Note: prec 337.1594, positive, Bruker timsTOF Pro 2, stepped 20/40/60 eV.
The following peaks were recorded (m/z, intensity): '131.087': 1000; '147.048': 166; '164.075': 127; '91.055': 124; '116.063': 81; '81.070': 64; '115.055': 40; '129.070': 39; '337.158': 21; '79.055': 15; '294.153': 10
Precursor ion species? [M+H]+
What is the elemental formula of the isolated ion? C17H25N2O3S+
What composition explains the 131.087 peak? C10H11+
Peaks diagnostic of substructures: 91.055 = benzyl/tropylium
Which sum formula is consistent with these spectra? C17H24N2O3S
Contained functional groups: urea, benzene ring
Can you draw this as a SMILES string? C1CC(CNC(=O)NCc2ccc3c(c2)CCC3)CCS1(=O)=O
